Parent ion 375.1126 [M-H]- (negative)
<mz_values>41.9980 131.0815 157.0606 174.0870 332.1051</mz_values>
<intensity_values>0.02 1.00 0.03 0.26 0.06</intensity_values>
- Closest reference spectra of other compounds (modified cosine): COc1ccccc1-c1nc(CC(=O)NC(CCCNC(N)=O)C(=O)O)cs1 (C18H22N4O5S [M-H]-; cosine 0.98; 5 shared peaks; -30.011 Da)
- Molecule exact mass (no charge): 376.1205
- Give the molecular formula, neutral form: C17H20N4O4S
- The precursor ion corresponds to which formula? C17H19N4O4S-
- Which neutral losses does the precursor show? CHNO (isocyanic acid) to 332.1051
- Notable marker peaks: 41.9980 = cyanate
- Predicted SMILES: NC(=O)NCCCC(NC(=O)Cc1csc(-c2ccccc2)n1)C(=O)O
- MS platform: Orbitrap ID-X
- Which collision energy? NCE 30
